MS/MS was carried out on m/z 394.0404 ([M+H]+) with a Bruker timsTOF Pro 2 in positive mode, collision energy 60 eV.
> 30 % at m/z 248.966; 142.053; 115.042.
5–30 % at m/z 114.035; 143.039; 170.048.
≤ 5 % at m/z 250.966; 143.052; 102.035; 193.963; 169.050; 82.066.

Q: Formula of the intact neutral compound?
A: C16H16BrN3O4
Q: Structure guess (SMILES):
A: n1(-c2cccc(Br)c2)ccc(C(=O)N2CCOC(CC(=O)O)C2)n1
